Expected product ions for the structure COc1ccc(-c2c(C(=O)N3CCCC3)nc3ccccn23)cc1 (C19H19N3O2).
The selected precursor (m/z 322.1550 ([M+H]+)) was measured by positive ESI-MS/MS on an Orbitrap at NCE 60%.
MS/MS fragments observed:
{251.0812, 23} C15H11N2O2+
{236.0579, 8} C14H8N2O2+
{223.0865, 24} C14H11N2O+
{222.0786, 42} C14H10N2O+
{220.0630, 19} C14H8N2O+
{208.0629, 100} C13H8N2O+
{207.0551, 18} C13H7N2O+
{195.0913, 3} C13H11N2+
{192.0678, 7} C13H8N2+
{180.0680, 34} C12H8N2+
{119.0489, 5}
